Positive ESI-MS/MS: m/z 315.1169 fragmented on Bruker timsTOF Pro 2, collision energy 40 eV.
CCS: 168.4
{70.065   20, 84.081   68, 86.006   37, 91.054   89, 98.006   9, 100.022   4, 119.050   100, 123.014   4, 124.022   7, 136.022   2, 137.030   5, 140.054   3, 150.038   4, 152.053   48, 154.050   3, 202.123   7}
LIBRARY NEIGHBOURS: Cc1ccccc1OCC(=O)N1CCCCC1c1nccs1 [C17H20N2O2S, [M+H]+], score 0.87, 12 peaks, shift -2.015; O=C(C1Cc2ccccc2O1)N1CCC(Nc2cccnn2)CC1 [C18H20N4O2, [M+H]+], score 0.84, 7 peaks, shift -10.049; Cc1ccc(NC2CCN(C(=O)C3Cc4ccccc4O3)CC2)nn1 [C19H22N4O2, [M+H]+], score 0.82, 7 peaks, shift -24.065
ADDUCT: [M+H]+
FORMULA: C17H18N2O2S
FRAGMENTS: 119.050 C8H7O+, 91.054 C7H7+, 84.081 C5H10N+
DIAGNOSTIC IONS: 91.054 = benzyl/tropylium; 84.081 = tetrahydropyridinium (piperidine type)
GROUPS: amide, benzene ring, piperidine, thiazole
SMILES: O=C(C1Cc2ccccc2O1)N1CCCCC1c1nccs1
